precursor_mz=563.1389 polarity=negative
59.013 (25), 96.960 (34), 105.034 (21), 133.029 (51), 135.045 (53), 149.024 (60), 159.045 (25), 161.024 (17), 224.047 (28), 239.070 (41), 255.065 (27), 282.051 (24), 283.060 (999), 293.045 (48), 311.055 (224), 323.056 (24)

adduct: [M-H]-
formula: C26H28O14
class: Isoflavonoid C-glycosides
smiles: O=c1c(-c2ccc(O)cc2)coc2c(C3OC(CO)C(O)C(OC4OCC(O)C(O)C4O)C3O)c(O)cc(O)c12
instrument: Orbitrap ID-X
collision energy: NCE 60%
